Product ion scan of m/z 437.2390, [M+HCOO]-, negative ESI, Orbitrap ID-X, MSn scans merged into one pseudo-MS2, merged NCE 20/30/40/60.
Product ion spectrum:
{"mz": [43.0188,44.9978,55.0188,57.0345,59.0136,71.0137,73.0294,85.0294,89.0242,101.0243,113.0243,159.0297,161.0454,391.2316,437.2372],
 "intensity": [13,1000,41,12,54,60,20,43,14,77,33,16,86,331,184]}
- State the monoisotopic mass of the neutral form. 392.2410
- What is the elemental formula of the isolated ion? C20H37O10-
- Annotate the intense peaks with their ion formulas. 391.2316 C19H35O8-; 161.0454 C6H9O5-; 44.9978 CHO2-
- Assign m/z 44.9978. CHO2-
- Which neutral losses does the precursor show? CH2O2 (formic acid from the adduct) to 391.2316
- Do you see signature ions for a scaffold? 113.0243 = hexuronic-acid or hexose ring fragment, 59.0136 = acetate or sugar cross-ring ion
- Give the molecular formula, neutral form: C19H36O8
- Degree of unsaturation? 2
- Predicted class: Lipids and lipid-like molecules > Prenol lipids > Terpene glycosides
- What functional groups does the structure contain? alcohol; glycoside
- Proposed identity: (5-Hydroxy-2-(3-hydroxybutyl)-3,3-dimethylcyclohexyl)methyl beta-D-glucopyranoside
- Deduced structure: CC(O)CCC1C(COC2OC(CO)C(O)C(O)C2O)CC(O)CC1(C)C
